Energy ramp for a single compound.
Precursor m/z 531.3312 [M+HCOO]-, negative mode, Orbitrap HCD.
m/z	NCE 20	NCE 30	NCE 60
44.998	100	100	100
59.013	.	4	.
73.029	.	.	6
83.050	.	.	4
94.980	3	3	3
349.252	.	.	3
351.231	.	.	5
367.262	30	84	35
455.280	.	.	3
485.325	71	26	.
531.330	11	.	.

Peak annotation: 485.325 C30H45O5-
What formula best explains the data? C30H46O5
Chemotaxonomic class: Triterpenoids
What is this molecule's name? 11-Anhydro-16-oxoalisol A
Predicted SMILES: OC(C(O)CC(C)C1=C2C=CC3C4(C)CCC(=O)C(C)(C)C4CCC3(C)C2(C)CC1=O)C(C)(C)O
